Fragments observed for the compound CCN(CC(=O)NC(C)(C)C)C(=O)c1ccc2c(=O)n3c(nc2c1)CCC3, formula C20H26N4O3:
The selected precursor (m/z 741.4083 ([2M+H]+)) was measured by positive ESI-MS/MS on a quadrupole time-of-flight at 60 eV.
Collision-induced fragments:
199.0874 15
213.0669 100
270.1244 15
298.1197 25
Ion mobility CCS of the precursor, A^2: 274.4
